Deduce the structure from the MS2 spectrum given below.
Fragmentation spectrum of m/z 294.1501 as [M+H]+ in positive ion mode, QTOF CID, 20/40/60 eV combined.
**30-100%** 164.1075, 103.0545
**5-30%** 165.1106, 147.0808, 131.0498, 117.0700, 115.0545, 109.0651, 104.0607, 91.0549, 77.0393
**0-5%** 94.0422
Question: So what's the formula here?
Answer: C19H19NO2
Question: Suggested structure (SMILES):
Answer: COc1ccc(C2(NC(=O)C3Cc4ccccc43)CC2)cc1
